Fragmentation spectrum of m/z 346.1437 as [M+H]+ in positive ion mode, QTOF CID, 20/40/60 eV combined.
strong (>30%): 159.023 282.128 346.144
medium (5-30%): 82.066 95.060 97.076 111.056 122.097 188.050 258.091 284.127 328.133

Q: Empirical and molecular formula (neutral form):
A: C14H23N3O5S
Q: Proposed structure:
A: Cc1cnn(C)c1S(=O)(=O)N1CCC(O)(C(C)(C)C(=O)O)CC1
